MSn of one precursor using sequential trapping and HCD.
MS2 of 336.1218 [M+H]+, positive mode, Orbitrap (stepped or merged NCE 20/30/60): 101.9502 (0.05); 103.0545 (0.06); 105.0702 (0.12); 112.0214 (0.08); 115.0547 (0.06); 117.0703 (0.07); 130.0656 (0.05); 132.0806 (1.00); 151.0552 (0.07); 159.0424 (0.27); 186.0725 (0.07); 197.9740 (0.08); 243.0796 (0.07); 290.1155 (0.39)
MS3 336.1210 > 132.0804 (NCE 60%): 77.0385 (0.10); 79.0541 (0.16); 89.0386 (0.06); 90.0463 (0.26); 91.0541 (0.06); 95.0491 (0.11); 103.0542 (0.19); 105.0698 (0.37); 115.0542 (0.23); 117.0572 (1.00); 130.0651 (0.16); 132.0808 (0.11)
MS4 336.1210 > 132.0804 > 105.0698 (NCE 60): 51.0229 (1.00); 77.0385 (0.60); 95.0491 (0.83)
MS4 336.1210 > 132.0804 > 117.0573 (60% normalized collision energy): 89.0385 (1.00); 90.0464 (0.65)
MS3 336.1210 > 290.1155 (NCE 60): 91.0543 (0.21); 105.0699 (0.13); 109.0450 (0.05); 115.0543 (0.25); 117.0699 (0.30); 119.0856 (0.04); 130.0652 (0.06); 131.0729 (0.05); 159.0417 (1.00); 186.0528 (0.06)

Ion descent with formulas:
C18H17F3NO2+ -(C9H7F3O2)-> C9H10N+ -(CHN)-> C8H9+
C18H17F3NO2+ -(C9H7F3O2)-> C9H10N+ -(CH3)-> C8H7N+
C18H17F3NO2+ -(CH2O2)-> C17H15F3N+
Predicted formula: C18H16F3NO2
Q: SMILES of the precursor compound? O=C(C(O)c1cccc(C(F)(F)F)c1)N1CCc2ccccc2C1
